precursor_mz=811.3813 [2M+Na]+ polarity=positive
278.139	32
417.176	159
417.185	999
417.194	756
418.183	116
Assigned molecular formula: C20H25F3N4O
Which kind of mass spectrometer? Bruker timsTOF Pro 2
Collision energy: 40 eV
